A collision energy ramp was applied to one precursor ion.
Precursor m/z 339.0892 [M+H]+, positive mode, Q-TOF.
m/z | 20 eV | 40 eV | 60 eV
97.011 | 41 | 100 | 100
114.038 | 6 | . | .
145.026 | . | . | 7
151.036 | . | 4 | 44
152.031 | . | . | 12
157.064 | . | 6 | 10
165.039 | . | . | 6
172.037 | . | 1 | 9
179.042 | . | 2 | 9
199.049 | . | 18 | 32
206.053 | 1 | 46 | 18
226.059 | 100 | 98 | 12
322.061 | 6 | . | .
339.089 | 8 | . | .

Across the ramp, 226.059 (C10H7F3N3+) is the base peak at the low end and 97.011 (C5H5S+) at the high end.
Note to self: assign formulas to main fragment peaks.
226.059 C10H7F3N3+; 206.053 C10H6F2N3+; 157.064 C9H7N3+; 152.031 C8H4F2N+; 97.011 C5H5S+
Identify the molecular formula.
C15H13F3N4S
Structure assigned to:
[(thiophen-3-yl)methyl][(4H-1,2,4-triazol-3-yl)[3-(trifluoromethyl)phenyl]methyl]amine
Give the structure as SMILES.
FC(F)(F)c1cccc(C(NCc2ccsc2)c2nnc[nH]2)c1
